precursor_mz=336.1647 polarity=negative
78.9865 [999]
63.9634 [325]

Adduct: [M-H]-
Formula: C18H27NO3S
Smiles: CC1CC(C(=O)Nc2ccccc2CS(C)(=O)=O)CC(C)(C)C1
Instrument: Bruker timsTOF Pro 2
Collision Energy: 40 eV
Ccs: 184.9
